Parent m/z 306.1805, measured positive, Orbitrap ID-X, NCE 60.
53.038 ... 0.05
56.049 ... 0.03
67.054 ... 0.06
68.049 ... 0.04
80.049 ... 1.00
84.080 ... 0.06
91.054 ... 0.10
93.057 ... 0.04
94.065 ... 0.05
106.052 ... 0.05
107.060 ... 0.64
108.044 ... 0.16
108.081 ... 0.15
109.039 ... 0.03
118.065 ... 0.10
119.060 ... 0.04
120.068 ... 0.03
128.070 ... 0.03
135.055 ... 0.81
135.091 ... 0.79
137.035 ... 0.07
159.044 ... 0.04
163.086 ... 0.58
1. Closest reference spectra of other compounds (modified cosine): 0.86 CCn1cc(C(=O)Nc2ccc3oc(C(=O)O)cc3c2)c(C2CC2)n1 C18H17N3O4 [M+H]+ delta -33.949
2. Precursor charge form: [M+H]+
3. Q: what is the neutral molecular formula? C16H23N3O3
4. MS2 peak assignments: 163.086 C9H11N2O+; 135.091 C8H11N2+; 135.055 C7H7N2O+; 118.065 C8H8N+; 108.081 C7H10N+; 108.044 C6H6NO+; 107.060 C6H7N2+; 80.049 C5H6N+
5. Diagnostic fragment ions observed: 84.080 = tetrahydropyridinium (piperidine type)
6. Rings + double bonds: 7
7. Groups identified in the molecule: carboxylic acid, amide, piperidine, pyrazole
8. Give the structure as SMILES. CCn1cc(C(=O)N2CCCCC2CC(=O)O)c(C2CC2)n1
